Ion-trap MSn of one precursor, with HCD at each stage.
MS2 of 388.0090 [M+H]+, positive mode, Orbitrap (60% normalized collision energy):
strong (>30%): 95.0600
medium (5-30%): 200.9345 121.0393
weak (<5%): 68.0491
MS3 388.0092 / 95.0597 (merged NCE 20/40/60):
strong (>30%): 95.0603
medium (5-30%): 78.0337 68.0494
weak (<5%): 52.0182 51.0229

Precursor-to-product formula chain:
C17H12BrFN3O2+, minus C12H5BrFNO2 gives C5H7N2+
1. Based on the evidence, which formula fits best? C17H11BrFN3O2
2. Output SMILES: O=C(Nc1cccnc1)c1cc(C(=O)c2c(F)cccc2Br)c[nH]1
3. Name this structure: ERK5-IN-2
